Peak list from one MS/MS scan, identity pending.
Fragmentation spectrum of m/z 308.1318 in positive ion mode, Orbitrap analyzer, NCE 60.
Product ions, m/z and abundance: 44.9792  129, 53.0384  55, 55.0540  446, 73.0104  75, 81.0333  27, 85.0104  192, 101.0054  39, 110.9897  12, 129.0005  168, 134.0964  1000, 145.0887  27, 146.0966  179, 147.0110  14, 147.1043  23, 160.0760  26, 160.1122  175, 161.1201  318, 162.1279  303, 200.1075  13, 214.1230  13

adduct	[M+H]+
neutral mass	307.1242
formula	C16H21NO3S
rdbe	7
smiles	Cc1cc(C)c2c(c1)N(C(=O)C1CCS(=O)(=O)C1)CCC2
